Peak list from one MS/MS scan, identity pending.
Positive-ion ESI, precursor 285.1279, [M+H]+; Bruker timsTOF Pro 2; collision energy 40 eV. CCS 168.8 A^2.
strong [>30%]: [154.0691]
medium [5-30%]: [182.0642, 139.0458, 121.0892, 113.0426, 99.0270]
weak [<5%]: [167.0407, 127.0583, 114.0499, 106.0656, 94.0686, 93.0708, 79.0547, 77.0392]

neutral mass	284.1195
precursor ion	C13H21N2O3S+
fragments	182.0642 C9H12NOS+; 154.0691 C8H12NS+; 139.0458 C7H9NS+
formula	C13H20N2O3S
rdbe	5
groups	ester, amide, thiazole
smiles	CCOC(=O)CNC(=O)Cc1nc(C(C)C)c(C)s1
name	ethyl 2-{2-[5-methyl-4-(propan-2-yl)-1,3-thiazol-2-yl]acetamido}acetate
